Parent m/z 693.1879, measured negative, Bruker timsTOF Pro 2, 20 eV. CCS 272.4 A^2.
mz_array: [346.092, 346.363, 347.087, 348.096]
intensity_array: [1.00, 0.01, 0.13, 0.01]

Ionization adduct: [2M-H]-. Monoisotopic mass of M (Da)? 347.0981. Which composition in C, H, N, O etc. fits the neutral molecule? C15H16F3NO5. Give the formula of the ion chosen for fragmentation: C30H31F6N2O10-.
